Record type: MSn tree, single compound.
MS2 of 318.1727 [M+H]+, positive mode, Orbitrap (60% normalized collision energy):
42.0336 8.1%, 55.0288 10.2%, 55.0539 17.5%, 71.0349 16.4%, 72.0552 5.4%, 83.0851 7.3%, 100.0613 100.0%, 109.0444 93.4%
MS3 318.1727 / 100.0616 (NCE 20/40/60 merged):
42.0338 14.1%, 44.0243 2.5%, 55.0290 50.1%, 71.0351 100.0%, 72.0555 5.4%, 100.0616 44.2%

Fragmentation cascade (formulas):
C16H21FN5O+, minus C14H15FO gives C2H6N5+
MolecularFormula: C16H20FN5O. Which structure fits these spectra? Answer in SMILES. O=C(Cc1ccc(F)cc1)NCc1nnnn1C1CCCCC1.
